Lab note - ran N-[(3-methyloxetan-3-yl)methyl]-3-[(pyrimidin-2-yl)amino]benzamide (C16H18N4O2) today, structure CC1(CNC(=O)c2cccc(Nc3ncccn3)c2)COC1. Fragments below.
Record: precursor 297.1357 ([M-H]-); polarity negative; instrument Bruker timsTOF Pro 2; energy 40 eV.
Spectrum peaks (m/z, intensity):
297.133 57 C16H17N4O2-
267.125 999 C15H15N4O-
240.112 30
195.065 21
170.071 375 C10H8N3-
169.066 234 C12H9O-
94.043 147
CCS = 176.0
